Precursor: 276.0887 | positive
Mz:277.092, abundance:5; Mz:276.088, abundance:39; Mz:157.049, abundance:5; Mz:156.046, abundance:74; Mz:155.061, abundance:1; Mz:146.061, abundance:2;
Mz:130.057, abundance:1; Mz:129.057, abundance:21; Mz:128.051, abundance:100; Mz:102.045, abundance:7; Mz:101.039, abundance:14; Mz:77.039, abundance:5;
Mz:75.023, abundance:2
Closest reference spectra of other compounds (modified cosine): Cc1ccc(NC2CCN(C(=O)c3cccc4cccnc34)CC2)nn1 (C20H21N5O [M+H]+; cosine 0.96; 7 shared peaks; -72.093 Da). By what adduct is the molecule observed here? [M+H]+. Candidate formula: C15H9N5O. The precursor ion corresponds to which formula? C15H10N5O+. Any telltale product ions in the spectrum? 77.039 = phenyl. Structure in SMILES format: c1ccc2c(-c3nc(-c4cnccn4)no3)cncc2c1. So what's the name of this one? 4-[3-(pyrazin-2-yl)-1,2,4-oxadiazol-5-yl]isoquinoline. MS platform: Bruker timsTOF Pro 2. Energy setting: 20/40/60 eV combined. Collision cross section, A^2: 165.7.
